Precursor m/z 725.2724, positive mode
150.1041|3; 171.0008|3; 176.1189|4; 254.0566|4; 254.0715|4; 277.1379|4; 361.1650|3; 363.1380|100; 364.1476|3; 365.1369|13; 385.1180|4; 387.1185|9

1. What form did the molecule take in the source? [2M+H]+
2. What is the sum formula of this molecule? C18H20ClFN4O
3. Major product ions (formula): 171.0008 C8H5ClFO+
4. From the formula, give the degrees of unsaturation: 10
5. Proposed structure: C1NCc2cnn(C3CCN(C(=O)c4ccc(C)c(Cl)c4F)CC3)c21
6. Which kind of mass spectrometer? Bruker timsTOF Pro 2
7. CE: 40 eV
8. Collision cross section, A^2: 257.7
